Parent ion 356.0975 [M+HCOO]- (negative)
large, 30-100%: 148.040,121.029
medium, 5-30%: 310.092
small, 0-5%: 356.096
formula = C14H17NO7
fragments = 310.092 C14H16NO7-; 148.040 C8H6NO2-; 121.029 C7H5O2-
np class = Amino acids and Peptides / Amino acid glycosides / Cyanogenic glycosides
smiles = N#CCc1ccc(O)cc1OC1OC(CO)C(O)C(O)C1O
name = Ehretioside B
reported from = Ehretia philippinensis
instrument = Orbitrap ID-X
collision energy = stepped or merged NCE 15/20/60
